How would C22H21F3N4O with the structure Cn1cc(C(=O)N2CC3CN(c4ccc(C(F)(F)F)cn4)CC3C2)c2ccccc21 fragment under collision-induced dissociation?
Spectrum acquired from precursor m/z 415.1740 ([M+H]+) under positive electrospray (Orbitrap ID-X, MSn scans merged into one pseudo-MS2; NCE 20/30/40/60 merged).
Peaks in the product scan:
strong (>30%): 158.060 130.065
medium (5-30%): 77.039 103.054 95.049 51.023
weak (<5%): 105.045 128.050
